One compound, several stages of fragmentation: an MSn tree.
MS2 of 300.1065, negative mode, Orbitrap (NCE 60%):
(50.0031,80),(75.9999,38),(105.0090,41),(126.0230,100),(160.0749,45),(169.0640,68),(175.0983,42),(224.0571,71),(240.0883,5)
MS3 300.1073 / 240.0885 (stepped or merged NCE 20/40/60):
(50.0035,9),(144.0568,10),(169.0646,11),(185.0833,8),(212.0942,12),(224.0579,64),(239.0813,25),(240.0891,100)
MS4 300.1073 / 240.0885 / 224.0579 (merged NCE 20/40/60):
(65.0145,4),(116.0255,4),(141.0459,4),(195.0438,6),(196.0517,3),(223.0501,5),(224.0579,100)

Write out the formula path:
C12H13F3N5O-, minus F3H3 gives C12H10N5O-, minus CH4 gives C11H6N5O-
1. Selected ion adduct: [M-H]-
2. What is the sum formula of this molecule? C12H14F3N5O
3. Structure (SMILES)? Cc1nn(C)c(C)c1-c1cc(C(=O)NCC(F)(F)F)[nH]n1
